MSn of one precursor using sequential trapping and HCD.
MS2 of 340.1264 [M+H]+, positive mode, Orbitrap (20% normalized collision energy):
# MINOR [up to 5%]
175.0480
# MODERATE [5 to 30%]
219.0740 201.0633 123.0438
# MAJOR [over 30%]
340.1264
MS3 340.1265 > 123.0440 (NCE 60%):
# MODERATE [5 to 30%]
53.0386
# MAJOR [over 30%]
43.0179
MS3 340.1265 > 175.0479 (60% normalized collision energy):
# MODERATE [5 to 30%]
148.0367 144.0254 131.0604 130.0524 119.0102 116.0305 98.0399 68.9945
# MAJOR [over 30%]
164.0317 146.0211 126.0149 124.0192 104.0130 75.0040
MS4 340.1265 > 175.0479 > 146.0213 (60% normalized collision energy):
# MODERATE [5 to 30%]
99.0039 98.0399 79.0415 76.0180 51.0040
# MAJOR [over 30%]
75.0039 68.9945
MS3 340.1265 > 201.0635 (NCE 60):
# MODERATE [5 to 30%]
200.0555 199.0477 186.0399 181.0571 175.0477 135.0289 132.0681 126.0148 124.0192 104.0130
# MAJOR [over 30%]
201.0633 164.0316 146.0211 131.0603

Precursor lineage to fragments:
C16H17F3N3O2+ -(C9H10F3N3)-> C7H7O2+
C16H17F3N3O2+ -(C9H11NO2)-> C7H6F3N2+ -(CH3N)-> C6H3F3N+
C16H17F3N3O2+ -(C7H9NO2)-> C9H8F3N2+
Elemental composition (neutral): C16H16F3N3O2
Can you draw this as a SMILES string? Cc1cc(C(=O)NC2CN(c3cc(C(F)(F)F)ccn3)C2)c(C)o1
